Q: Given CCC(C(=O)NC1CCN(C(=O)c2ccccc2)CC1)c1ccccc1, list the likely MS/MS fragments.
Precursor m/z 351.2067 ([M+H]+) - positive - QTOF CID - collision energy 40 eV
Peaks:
77.0391:16 = C6H5+, 91.0550:49 = C7H7+, 105.0342:100 = C7H5O+, 119.0865:10 = C9H11+, 188.1083:23 = C12H14NO+, 205.1345:4 = C12H17N2O+
